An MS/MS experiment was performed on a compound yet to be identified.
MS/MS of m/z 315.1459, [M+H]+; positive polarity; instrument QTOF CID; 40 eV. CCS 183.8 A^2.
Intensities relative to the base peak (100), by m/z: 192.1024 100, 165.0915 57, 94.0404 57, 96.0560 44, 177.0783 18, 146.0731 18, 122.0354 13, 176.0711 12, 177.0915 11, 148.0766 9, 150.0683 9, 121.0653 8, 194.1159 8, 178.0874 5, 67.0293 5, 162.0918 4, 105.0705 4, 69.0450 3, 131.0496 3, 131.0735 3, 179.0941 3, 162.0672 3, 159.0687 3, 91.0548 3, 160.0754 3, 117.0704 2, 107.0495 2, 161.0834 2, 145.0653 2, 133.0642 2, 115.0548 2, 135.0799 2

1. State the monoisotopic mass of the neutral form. 314.1379
2. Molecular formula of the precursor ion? C16H19N4O3+
3. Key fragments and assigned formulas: 192.1024 C11H14NO2+; 177.0783 C8H9N4O+; 165.0915 C10H13O2+; 96.0560 C4H6N3+; 94.0404 C4H4N3+
4. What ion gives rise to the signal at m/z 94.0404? C4H4N3+
5. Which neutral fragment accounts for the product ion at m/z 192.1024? C5H5N3O
6. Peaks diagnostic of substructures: 121.0653 = methoxybenzyl
7. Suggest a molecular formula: C16H18N4O3
8. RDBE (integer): 10
9. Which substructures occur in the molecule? amide; methoxy; aniline nitrogen; benzene ring
10. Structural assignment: COc1cc2c(cc1OC)CN(C(=O)c1nccnc1N)CC2
